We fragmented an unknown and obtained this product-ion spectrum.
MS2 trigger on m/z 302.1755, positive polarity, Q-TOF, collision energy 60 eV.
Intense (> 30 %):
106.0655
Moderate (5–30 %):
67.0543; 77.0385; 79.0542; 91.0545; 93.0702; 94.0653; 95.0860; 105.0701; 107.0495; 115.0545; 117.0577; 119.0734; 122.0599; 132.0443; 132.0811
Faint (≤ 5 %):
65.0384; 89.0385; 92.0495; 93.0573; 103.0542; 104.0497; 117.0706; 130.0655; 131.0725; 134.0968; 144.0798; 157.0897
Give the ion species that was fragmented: [M+H]+. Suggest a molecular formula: C18H23NO3. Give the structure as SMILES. CC(Cc1ccc(NC(=O)C2CCC=CCC2)cc1)C(=O)O.
